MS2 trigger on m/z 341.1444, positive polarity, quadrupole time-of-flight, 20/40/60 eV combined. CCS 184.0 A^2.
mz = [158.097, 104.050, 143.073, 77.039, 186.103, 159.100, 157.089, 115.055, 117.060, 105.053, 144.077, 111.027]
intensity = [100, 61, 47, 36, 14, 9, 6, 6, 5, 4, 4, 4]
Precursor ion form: [M+H]+. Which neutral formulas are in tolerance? C13H24O10 (+0.5 ppm), C18H20N4OS (+3.9 ppm), C10H24N6O3S2 (+5.9 ppm); 59 CHNOPSFCl formulas within 10 ppm. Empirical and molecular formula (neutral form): C18H20N4OS. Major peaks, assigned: 186.103 C11H12N3+; 111.027 C6H7S+; 77.039 C6H5+. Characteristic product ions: 77.039 = phenyl. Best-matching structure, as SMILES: CC(C(=O)NC(C)(C)c1cn(-c2ccccc2)nn1)c1cccs1.
